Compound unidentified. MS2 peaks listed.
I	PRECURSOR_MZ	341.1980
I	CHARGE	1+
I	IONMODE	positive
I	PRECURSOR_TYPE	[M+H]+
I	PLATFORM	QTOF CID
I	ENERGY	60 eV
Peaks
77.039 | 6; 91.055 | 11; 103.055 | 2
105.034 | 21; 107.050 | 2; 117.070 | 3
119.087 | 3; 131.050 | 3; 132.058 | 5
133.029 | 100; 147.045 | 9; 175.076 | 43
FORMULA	C19H24N4O2
SMILES	CC1(C)COc2c(C(=O)N3CCCC(Cn4cncn4)C3)cccc21
